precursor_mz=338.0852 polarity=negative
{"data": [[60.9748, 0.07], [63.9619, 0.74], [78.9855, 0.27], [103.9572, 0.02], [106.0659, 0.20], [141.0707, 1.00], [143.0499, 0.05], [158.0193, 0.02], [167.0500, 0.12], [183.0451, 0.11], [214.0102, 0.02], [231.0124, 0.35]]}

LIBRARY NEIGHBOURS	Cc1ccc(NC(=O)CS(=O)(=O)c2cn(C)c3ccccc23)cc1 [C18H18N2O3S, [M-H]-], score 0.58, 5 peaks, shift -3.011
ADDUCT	[M-H]-
FORMULA	C19H17NO3S
FRAGMENTS	231.0124 C12H7O3S-; 78.9855 CH3O2S-; 63.9619 O2S-
SMILES	Cc1cccc(NC(=O)CS(=O)(=O)c2ccc3ccccc3c2)c1
INSTRUMENT	Orbitrap ID-X
COLLISION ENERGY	60% (normalized)
